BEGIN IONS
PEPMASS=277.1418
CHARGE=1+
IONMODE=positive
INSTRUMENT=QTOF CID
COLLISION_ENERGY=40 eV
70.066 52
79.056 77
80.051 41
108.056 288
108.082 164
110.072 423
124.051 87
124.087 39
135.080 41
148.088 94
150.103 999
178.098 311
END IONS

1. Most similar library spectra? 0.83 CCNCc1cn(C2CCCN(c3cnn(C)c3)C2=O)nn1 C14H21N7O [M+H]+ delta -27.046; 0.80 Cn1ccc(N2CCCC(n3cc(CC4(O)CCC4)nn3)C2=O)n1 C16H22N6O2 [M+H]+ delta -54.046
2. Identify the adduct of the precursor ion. [M+H]+
3. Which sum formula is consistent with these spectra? C12H16N6O2
4. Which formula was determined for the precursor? C12H17N6O2+
5. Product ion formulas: 178.098 C9H12N3O+; 150.103 C8H12N3+; 148.088 C8H10N3+; 110.072 C5H8N3+; 108.056 C5H6N3+
6. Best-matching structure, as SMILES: Cn1ccc(N2CCCC(n3cc(CO)nn3)C2=O)n1
